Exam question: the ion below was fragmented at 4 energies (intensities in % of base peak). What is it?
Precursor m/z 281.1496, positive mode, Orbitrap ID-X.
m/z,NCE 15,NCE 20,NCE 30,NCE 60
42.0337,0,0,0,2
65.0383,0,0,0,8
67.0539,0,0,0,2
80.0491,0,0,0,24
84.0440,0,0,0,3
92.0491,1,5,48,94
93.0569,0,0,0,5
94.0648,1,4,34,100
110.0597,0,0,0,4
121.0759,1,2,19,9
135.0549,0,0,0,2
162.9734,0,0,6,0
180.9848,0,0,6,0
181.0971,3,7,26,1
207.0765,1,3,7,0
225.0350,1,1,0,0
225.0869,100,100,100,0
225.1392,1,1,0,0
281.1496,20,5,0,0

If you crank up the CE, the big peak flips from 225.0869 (C10H13N2O4+) to 94.0648 (C6H8N+).
Fragmented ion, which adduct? [M+H]+. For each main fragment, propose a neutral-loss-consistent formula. 225.0869 C10H13N2O4+, 181.0971 C9H13N2O2+, 121.0759 C7H9N2+, 94.0648 C6H8N+, 92.0491 C6H6N+, 80.0491 C5H6N+. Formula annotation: C14H20N2O4. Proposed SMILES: CC(C)(C)OC(=O)N(CCC(=O)O)Cc1cccnc1.
